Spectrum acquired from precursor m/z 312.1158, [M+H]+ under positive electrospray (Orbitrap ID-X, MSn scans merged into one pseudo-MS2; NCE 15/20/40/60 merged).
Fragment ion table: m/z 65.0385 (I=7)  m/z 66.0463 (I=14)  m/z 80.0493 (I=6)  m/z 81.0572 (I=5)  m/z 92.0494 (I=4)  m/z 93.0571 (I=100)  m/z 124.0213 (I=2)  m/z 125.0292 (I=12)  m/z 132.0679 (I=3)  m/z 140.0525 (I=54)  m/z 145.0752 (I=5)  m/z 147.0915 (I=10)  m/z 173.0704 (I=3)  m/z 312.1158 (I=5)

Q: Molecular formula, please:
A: C17H17N3OS
Q: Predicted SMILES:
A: CSc1ccccc1NC(=O)Nc1cn(C)c2ccccc12
